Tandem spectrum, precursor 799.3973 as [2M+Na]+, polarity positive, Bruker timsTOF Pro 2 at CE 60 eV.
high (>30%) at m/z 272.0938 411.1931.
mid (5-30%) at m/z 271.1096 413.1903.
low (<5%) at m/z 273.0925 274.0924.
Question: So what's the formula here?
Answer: C18H32N2O5S
Question: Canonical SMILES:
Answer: CCCCS(=O)(=O)N1CCC(C(=O)NC2(C(=O)O)CCC(C)CC2)CC1
